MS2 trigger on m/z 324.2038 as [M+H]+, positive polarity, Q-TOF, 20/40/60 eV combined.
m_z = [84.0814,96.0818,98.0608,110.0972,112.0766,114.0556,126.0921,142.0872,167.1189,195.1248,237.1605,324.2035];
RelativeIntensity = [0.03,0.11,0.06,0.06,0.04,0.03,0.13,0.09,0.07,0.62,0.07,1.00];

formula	C15H25N5O3
precursor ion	C15H26N5O3+
fragments	195.1248 C9H15N4O+; 167.1189 C9H15N2O+; 142.0872 C7H12NO2+; 126.0921 C7H12NO+; 96.0818 C6H10N+
smiles	O=C(CCN1CCCC(O)(Cn2ccnn2)C1)N1CCOCC1
